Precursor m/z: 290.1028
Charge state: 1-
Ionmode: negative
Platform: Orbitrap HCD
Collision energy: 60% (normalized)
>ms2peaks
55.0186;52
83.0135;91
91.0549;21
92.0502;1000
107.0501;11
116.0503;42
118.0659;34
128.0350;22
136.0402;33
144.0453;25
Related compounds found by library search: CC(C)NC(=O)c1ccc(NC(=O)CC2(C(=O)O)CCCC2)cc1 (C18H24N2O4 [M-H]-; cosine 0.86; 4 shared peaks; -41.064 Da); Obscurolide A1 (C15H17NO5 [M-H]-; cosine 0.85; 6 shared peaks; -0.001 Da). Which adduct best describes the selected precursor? [M-H]-. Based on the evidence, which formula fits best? C15H17NO5. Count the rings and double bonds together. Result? 8. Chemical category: Benzenoids > Benzene and substituted derivatives > Benzoic acids and derivatives. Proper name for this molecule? 4-[[(2R,3R)-2-[(E,1R)-1-hydroxybut-2-enyl]-5-oxooxolan-3-yl]amino]benzoic acid. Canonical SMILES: CC=CC(O)C1OC(=O)CC1Nc1ccc(C(=O)O)cc1.
